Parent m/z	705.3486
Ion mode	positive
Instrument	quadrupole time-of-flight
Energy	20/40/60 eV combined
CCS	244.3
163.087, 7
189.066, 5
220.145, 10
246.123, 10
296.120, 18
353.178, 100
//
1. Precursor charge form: [2M+H]+
2. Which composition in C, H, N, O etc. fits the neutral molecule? C17H22F2N4O2
3. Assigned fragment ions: 353.178 C17H23F2N4O2+; 296.120 C14H16F2N3O2+; 246.123 C13H16N3O2+; 220.145 C12H18N3O+; 189.066 C10H9N2O2+; 163.087 C9H11N2O+
4. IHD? 8
5. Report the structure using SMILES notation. Cn1ccnc1C1C(C(=O)NC2CC(F)(F)C2)CCC(=O)N1C1CC1
